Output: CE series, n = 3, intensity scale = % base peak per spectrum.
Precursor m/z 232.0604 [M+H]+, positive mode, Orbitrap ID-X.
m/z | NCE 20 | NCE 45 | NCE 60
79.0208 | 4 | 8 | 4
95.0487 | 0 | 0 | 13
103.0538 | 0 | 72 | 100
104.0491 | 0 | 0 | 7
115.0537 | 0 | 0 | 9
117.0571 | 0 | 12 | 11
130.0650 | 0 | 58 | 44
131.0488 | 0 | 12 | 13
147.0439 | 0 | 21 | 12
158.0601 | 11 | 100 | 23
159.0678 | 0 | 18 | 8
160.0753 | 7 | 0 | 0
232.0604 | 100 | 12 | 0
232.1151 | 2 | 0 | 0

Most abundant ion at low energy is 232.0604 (C12H10NO4+); at high energy it is 103.0538 (C8H7+).
Formula: C12H9NO4
Resolved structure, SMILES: O=C(O)c1cc(-c2ccc3c(c2)CCO3)on1
